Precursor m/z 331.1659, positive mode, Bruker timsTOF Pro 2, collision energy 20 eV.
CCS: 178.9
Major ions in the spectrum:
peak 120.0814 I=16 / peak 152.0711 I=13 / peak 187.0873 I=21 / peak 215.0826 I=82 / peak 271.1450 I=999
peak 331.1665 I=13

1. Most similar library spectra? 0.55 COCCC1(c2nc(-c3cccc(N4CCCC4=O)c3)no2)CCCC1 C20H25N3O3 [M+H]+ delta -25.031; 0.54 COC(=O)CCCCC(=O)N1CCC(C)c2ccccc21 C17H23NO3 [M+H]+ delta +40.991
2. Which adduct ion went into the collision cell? [M+H]+
3. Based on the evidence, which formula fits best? C18H22N2O4
4. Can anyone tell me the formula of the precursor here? C18H23N2O4+
5. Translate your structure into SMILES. CCC(C)c1cc(C(=O)NC(Cc2ccccc2)C(=O)OC)on1
6. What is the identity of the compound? methyl (2S)-2-{[3-(butan-2-yl)-1,2-oxazol-5-yl]formamido}-3-phenylpropanoate
